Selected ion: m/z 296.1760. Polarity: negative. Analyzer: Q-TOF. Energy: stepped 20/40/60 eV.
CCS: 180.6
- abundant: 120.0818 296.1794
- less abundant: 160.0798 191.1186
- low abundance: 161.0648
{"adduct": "[M-H]-", "formula": "C18H23N3O", "groups": "amide; tertiary amine; benzene ring; pyridine", "smiles": "CCc1cccc(NC(=O)CN(C)C(C)c2cccnc2)c1", "name": "N-(3-ethylphenyl)-2-{methyl[1-(pyridin-3-yl)ethyl]amino}acetamide"}
